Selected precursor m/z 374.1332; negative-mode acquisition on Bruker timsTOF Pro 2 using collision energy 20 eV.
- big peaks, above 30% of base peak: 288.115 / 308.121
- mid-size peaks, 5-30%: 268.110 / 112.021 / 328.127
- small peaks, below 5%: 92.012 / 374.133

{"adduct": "[M+HCOO]-", "formula": "C15H18F3N3O2", "precursor_ion": "C16H19F3N3O4-", "fragments": "328.127 C15H17F3N3O2-, 308.121 C15H16F2N3O2-, 288.115 C15H15FN3O2-, 112.021 C5H3FNO-", "neutral_losses": "CH2O2 (formic acid from the adduct) to 328.127", "smiles": "CNC(=O)c1ccc(CN2CC(C(N)=O)C(C(F)(F)F)C2)cc1"}
